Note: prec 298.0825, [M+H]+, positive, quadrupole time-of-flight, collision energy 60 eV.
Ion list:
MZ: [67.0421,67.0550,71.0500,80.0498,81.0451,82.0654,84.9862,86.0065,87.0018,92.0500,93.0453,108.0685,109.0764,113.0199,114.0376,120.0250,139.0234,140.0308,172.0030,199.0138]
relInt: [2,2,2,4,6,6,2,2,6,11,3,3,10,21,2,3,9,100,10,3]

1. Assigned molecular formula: C13H13F2N3OS
2. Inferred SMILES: OC1CCN(c2nc(-c3cc(F)cc(F)c3)ns2)CC1
